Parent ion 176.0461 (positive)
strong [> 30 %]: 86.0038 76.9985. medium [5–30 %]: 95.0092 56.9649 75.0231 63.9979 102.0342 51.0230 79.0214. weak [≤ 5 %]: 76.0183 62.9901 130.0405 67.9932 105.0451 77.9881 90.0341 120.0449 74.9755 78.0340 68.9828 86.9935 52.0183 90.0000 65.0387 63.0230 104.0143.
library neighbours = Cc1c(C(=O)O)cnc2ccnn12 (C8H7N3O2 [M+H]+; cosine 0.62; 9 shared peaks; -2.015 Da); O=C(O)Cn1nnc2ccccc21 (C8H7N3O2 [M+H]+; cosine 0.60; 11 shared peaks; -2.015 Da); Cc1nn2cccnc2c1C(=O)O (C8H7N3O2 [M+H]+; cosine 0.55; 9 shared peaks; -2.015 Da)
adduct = [M+H]+
candidate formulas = C5H6FN3O3 (-2.8 ppm), C8H5N3O2 (+3.7 ppm)
formula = C8H5N3O2
instrument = Orbitrap ID-X
collision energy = 60% (normalized)
